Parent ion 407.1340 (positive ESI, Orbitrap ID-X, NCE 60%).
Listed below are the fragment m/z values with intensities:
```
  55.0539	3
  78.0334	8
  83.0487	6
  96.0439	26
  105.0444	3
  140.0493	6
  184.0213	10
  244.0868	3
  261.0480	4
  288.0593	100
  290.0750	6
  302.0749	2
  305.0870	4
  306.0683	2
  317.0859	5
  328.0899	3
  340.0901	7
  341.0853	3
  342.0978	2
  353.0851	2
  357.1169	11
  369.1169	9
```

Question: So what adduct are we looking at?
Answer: [M+H]+
Question: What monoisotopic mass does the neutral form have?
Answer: 406.1264
Question: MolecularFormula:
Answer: C22H19FN4OS
Question: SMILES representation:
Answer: OCC1(F)CCN(c2nc(-c3ccccn3)nc3scc(-c4ccccc4)c23)C1
